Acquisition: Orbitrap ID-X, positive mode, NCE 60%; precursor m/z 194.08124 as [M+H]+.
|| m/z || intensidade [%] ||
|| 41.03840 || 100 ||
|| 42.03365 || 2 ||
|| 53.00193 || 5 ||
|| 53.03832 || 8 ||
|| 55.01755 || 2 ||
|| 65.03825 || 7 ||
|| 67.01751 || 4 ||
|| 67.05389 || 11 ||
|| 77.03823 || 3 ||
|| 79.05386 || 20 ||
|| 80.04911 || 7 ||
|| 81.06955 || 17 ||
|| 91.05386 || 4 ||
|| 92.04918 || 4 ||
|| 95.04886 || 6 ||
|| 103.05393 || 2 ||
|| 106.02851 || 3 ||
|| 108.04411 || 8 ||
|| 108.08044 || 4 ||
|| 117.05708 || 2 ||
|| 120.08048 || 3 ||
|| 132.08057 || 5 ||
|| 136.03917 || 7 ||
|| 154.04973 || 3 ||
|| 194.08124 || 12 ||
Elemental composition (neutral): C10H11NO3. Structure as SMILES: Cc1cc(=O)c(C(=O)O)cn1C1CC1.
